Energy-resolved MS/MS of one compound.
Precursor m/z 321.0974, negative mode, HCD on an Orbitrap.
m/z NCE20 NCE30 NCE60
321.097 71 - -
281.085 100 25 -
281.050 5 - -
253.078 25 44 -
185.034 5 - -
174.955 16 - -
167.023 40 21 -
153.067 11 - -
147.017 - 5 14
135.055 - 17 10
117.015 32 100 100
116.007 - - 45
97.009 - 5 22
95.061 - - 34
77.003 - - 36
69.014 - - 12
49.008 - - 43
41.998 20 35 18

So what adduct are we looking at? [M-H]-
Formula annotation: C12H14F4N4O2
Annotation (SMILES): Cc1cc(C)n(CC(=O)N2N=C(C(F)F)CC2(O)C(F)F)n1
